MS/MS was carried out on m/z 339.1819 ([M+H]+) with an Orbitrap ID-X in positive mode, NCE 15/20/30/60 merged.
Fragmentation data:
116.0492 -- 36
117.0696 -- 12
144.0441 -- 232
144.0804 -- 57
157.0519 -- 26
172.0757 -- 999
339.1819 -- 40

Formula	C19H22N4O2
Smiles	C(C)n1cc(C(=O)N2CCCC(c3nc(C)no3)C2)c2ccccc21
